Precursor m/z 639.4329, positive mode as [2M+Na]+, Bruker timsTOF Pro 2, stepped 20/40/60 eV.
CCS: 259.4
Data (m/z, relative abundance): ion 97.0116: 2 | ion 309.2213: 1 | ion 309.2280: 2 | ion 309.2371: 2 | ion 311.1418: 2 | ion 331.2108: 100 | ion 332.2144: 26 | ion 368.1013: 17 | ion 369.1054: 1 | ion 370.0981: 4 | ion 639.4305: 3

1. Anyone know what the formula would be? C16H28N4O2
2. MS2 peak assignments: 331.2108 C16H28N4NaO2+
3. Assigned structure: COC1(C)CCCN(C(=O)Nc2cnn(C(C)(C)C)c2)CC1
